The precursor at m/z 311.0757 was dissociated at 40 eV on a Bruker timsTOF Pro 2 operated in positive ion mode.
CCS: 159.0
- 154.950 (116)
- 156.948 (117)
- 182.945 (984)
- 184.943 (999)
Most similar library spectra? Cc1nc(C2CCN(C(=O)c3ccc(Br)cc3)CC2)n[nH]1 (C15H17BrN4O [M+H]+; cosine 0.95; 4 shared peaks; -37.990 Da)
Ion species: [M+H]+
Neutral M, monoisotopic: 310.0681
Elemental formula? C14H19BrN2O
Main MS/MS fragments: 182.945 C7H4BrO+; 154.950 C6H4Br+
Molecular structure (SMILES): CC(N)C1CCCN(C(=O)c2ccccc2Br)C1
